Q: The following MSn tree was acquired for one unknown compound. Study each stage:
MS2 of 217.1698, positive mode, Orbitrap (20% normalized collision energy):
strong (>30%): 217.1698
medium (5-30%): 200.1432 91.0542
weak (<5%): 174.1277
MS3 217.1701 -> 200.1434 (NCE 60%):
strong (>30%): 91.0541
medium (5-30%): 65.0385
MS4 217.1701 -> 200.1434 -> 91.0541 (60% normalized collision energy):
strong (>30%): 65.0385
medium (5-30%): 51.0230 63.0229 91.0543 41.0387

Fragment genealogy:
C14H21N2+ -(H3N)-> C14H18N+ -(C7H11N)-> C7H7+
1. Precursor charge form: [M+H]+
2. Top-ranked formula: C14H20N2
3. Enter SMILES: NC1CC2CCC(C1)N2Cc1ccccc1
